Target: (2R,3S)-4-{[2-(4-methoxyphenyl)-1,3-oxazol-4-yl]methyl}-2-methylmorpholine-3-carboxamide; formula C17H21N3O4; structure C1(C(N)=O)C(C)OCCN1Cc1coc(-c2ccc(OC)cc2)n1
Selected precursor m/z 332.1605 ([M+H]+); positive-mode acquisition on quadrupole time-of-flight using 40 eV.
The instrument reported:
Mid-size peaks (5-30%): 188.0713 [C11H10NO2+] 160.0765 [C10H10NO+] 135.0447 118.0419 [C6H4N3+]
Big peaks (above 30% of base peak): 133.0657
Ion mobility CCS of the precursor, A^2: 176.7
